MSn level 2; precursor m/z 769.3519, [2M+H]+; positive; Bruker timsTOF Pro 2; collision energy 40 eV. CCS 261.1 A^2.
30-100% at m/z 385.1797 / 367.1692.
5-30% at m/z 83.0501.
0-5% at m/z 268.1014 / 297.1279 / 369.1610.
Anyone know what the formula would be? C18H28N2O5S. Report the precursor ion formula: C36H57N4O10S2+. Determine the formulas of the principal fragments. 83.0501 C5H7O+. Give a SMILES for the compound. c1(S(=O)(=O)N(CC)CC)ccc(CCC(=O)NCC2(O)CCOC2)cc1.
